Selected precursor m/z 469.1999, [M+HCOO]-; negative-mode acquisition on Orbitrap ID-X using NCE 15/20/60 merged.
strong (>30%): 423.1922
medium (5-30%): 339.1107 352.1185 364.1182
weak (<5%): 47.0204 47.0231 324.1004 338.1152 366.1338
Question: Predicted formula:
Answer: C25H24N6O
Question: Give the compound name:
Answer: meta-Hoechst
Question: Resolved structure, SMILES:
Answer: C1CN(c2ccc3nc(-c4ccc5nc(-c6cccc(O)c6)[nH]c5c4)[nH]c3c2)CCN1C
